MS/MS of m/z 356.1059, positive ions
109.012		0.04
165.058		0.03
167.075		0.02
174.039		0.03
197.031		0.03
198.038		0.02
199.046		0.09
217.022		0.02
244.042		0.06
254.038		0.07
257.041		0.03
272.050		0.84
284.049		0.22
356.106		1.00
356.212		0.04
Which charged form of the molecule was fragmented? [M+H]+
Which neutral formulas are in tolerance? C18H17N3O3S (-1.2 ppm), C13H12F3N7O2 (-5.2 ppm), C17H20Cl2FN3 (-9.0 ppm); 98 CHNOPSFCl formulas within 10 ppm
Which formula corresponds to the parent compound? C18H17N3O3S
What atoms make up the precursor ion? C18H18N3O3S+
Enter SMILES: O=C(O)c1ccc2nc(C=Cc3ccnn3C3CCOCC3)sc2c1
Instrument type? Bruker timsTOF Pro 2
Collision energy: 20/40/60 eV combined
CCS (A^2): 193.1
